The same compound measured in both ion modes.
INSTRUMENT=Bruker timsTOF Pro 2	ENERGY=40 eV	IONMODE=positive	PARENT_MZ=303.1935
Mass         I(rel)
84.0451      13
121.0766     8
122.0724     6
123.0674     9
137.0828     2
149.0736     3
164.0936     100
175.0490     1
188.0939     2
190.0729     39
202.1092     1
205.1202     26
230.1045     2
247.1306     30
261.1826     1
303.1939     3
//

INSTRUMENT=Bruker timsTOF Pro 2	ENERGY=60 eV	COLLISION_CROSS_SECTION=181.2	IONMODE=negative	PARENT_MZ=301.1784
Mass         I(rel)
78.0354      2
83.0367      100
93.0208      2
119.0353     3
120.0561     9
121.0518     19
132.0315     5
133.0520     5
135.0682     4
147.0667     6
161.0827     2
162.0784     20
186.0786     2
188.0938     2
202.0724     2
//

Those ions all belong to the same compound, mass 302.1862 from 303.1935 as [M+H]+, 302.1857 from 301.1784 as [M-H]-.
{"formula": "C15H22N6O", "fragments": "from the [M-H]- precursor, 162.0784 C7H8N5-; 147.0667 C7H7N4-; 133.0520 C6H5N4-; 132.0315 C5H2N5-; 121.0518 C5H5N4-", "smiles": "CCc1cc(NC2CC(=O)N(C(C)(C)C)C2)n2ncnc2n1"}
